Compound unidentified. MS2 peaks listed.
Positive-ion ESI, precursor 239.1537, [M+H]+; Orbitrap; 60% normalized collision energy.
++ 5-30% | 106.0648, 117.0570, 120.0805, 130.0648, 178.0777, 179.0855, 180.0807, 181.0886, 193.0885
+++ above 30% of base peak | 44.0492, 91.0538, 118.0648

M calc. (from [M+H]+): 239.1537 - 1.0073 = 238.1464 Da
Against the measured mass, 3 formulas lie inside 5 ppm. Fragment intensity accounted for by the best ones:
C8H22N4O2S +0.3 ppm, 47%
C6H16F2N8 -0.7 ppm, 100%
C16H18N2 -2.4 ppm, 100%
Result: C16H18N2 (-2.4 ppm, RDBE 9). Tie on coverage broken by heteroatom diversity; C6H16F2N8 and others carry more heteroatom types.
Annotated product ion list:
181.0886 C13H11N+, loss of C3H8N
180.0807 C13H10N+, loss of C3H9N
118.0648 C8H8N+, loss of C8H11N
91.0538 C7H7+, loss of C9H12N2; benzyl/tropylium
44.0492 C2H6N+, loss of C14H13N
Substructure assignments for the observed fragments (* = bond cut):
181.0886 *c1c(N)cccc1C(*)c1ccccc1
180.0807 *c1c(N)cccc1C(*)c1ccccc1
91.0538 *C(*)c1ccccc1
What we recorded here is Nomifensine, with formula C16H18N2 and SMILES CN1Cc2c(N)cccc2C(c2ccccc2)C1.
Class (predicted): Tetrahydroisoquinolines / 4-phenyltetrahydroisoquinolines
